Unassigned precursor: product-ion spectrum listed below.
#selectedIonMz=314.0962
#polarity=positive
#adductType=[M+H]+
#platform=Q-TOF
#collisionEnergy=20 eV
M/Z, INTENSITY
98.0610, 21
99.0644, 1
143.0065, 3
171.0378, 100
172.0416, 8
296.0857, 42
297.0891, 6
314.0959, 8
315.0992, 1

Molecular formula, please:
C15H17ClFNO3
Q: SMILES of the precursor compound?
CC(C)(C(=O)NC1CC(C(=O)O)C1)c1ccc(Cl)cc1F
